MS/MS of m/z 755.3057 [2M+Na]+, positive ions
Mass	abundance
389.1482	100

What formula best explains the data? C21H22N2O4
Instrument: Bruker timsTOF Pro 2
Which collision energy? 20 eV
Collision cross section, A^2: 266.1
